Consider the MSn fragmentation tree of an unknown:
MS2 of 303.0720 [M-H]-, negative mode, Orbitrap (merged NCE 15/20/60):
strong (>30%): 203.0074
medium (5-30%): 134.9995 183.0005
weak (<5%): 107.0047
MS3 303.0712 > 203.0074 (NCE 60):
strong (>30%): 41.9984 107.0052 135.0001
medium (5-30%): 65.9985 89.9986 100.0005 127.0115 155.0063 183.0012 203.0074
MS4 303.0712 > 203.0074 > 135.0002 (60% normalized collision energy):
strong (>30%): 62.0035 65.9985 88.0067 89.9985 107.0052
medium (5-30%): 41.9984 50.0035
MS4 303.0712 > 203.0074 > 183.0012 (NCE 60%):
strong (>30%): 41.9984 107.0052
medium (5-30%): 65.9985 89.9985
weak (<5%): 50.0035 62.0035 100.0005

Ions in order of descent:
C11H10F3N4O3- -(C4H8N2O)-> C7H2F3N2O2- -(FH)-> C7HF2N2O2-
Chemical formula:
C11H11F3N4O3
In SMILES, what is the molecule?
O=C1CN(C(=O)Nc2cc(C(F)(F)F)c[nH]c2=O)CCN1
